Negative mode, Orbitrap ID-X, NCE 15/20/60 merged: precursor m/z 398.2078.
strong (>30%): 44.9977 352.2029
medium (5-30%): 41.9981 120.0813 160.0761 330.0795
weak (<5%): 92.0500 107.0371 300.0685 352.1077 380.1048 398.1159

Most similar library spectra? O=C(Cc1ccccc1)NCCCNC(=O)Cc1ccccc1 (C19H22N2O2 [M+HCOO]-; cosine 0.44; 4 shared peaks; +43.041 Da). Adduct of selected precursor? [M+HCOO]-. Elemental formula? C21H27N3O2. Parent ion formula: C22H28N3O4-. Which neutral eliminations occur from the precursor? CH2O2 (formic acid from the adduct) to 352.2029. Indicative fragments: 41.9981 = cyanate. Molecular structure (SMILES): COc1ccccc1N1CCC(CNC(=O)c2cc3c([nH]2)CCCC3)C1.
